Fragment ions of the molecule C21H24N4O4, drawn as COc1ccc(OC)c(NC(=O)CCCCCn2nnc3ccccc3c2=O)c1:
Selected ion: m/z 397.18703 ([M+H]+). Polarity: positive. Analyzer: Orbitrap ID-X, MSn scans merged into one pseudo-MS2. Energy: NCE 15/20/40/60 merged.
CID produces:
41.03859 8 C3H5+
42.03382 3 C2H4N+
55.05416 11 C4H7+
69.06975 28 C5H9+
79.05410 7 C6H7+
96.04425 17 C5H6NO+
96.08068 56 C6H10N+
110.05993 2 C6H8NO+
121.02818 4 C7H5O2+
124.03915 6
139.06261 20 C7H9NO2+
154.08612 20 C8H12NO2+
176.07060 2 C10H10NO2+
202.11003 2
216.10199 20 C13H14NO2+
217.13358 14
249.15981 100
250.14383 34 C14H20NO3+
256.09700 6
